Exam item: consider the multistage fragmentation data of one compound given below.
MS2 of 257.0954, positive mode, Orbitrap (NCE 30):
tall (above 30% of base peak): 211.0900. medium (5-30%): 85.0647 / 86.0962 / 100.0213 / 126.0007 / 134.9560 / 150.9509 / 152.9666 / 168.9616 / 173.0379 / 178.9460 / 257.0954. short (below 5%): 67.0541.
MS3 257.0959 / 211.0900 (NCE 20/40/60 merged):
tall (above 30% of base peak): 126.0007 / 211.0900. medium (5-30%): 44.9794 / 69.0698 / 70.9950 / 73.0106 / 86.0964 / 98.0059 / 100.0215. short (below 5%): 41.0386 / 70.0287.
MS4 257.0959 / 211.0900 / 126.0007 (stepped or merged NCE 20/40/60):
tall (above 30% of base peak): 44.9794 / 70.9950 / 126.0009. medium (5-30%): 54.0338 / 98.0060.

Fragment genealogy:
C11H17N2O3S+, minus CH2O2 gives C10H15N2OS+, minus C5H11N gives C5H4NOS+
{"adduct": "[M+H]+", "formula": "C11H16N2O3S", "smiles": "Cc1ncsc1C(=O)NC(C(=O)O)C(C)(C)C"}
